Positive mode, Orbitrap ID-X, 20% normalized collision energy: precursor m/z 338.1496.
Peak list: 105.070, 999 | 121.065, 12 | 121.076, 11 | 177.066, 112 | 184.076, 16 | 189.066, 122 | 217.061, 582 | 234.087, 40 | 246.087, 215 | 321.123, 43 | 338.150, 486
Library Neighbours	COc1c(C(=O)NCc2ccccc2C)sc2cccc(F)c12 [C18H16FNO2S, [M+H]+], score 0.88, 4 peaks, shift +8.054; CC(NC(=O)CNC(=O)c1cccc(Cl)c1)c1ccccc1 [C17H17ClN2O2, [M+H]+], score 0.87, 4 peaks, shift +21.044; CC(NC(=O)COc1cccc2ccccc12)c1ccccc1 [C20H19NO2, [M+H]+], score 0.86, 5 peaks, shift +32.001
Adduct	[M+H]+
Neutral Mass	337.1426
Formula	C19H19N3O3
Precursor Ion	C19H20N3O3+
Fragments	246.087 C12H12N3O3+; 217.061 C11H9N2O3+; 189.066 C10H9N2O2+; 177.066 C9H9N2O2+; 105.070 C8H9+
Smiles	c1c(OCC(=O)NCc2ccc(C)cc2)nc2c(C)cccn2c1=O
